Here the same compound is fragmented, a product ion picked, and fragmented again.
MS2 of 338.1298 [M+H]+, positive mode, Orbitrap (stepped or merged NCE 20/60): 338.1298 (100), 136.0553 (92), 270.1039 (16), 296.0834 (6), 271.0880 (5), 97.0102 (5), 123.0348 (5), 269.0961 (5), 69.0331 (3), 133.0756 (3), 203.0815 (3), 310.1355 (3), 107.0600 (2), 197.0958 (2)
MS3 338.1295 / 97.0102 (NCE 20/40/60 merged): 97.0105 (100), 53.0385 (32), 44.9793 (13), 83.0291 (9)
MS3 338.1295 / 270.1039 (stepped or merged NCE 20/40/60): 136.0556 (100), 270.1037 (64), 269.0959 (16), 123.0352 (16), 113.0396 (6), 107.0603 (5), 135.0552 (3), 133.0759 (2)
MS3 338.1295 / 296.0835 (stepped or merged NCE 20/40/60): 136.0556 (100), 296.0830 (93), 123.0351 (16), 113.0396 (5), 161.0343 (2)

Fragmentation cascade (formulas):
C19H17FN3O2+, minus C4H4O gives C15H13FN3O+
C19H17FN3O2+, minus C3H6 gives C16H11FN3O2+
Formula	C19H16FN3O2
Smiles	Cc1nc2ccc(NC(=O)C3CC3)cc2c(=O)n1-c1ccc(F)cc1
